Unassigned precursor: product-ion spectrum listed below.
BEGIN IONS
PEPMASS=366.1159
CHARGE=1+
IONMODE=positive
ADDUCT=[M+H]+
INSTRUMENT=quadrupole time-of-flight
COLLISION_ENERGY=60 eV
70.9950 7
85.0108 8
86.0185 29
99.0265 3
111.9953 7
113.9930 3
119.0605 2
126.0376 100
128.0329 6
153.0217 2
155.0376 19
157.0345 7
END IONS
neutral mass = 365.1077
precursor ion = C16H21ClN5OS+
formula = C16H20ClN5OS
smiles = Cc1nc(CNC(=O)N2CCN(c3ccc(Cl)cn3)CC2)sc1C
